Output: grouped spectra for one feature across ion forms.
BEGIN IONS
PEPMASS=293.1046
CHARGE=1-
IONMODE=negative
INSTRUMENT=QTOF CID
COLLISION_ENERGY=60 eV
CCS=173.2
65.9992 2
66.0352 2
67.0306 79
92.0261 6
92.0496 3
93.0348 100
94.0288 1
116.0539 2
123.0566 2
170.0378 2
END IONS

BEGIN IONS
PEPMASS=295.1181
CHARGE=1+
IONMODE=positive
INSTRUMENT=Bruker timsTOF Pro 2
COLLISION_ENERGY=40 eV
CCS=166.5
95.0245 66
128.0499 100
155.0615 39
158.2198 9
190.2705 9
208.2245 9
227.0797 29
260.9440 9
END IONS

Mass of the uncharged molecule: 294.1119 from 293.1046 as [M-H]-; 294.1108 from 295.1181 as [M+H]+.
{"formula": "C16H14N4O2", "fragments": "from the [M-H]- precursor, 93.0348 C6H5O-; 92.0496 C6H6N-; 92.0261 C4H2N3-; 67.0306 C3H3N2-", "smiles": "n1ccc(CNC(=O)c2cn[nH]c2)cc1Oc1ccccc1"}
